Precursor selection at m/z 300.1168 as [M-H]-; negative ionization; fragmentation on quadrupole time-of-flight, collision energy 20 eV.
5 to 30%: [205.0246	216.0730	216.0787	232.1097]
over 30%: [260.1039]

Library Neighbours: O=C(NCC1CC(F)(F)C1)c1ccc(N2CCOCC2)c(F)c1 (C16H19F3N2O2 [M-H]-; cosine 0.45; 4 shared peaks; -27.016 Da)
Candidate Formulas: C13H17F2N3O3 (+0.9 ppm), C15H21ClFNO2 (-1.4 ppm), C12H22ClF2NO3 (-5.2 ppm); 32 CHNOPSFCl formulas within 10 ppm
Formula: C13H17F2N3O3
Name: rac-4-[(5R,7S)-5,7-dimethyl-1H,4H,5H,7H-pyrano[3,4-c]pyrazole-3-carbonyl]-2,2-difluoromorpholine
Smiles: CC1OC(C)Cc2c(C(=O)N3CCOC(F)(F)C3)n[nH]c21
